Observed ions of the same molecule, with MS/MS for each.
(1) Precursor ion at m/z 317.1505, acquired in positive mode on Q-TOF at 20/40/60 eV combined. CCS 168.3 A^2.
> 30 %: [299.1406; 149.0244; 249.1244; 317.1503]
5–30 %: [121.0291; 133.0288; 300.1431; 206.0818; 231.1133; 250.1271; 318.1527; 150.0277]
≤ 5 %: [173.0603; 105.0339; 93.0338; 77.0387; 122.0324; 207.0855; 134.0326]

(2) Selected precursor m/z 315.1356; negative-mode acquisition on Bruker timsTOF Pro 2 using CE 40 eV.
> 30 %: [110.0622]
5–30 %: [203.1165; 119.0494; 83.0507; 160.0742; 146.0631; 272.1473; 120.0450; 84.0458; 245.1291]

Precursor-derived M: 316.1432 from 317.1505 as [M+H]+, 316.1429 from 315.1356 as [M-H]-.
Molecular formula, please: C17H20N2O4
Assigned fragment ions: from the [M-H]- precursor, 146.0631 C9H8NO-, 120.0450 C7H6NO-, 119.0494 C8H7O-, 110.0622 C6H8NO-, 83.0507 C5H7O-
What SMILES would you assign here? O=C(O)c1cccc(C(=O)N2CCCN(C(=O)C3CC3)CC2)c1
